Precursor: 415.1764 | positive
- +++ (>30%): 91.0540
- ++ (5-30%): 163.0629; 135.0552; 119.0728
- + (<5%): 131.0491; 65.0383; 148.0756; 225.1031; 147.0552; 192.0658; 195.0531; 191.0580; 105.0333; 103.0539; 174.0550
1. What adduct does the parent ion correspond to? [M+H]+
2. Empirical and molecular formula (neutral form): C24H22N4O3
3. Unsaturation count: 16
4. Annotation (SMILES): CC(NC(=O)OCc1ccccc1)c1ccc(C(=O)Nc2ccnc3[nH]ccc23)cc1
5. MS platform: Orbitrap ID-X
6. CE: NCE 60%
